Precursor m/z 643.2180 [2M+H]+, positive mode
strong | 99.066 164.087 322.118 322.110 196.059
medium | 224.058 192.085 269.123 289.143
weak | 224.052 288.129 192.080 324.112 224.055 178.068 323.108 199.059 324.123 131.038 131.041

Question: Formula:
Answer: C14H16FN5OS
Question: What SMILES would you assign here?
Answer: Cn1c(N)nnc1SC1CCCN(c2ccccc2F)C1=O
Question: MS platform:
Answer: Bruker timsTOF Pro 2
Question: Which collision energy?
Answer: 60 eV
Question: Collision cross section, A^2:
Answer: 239.0
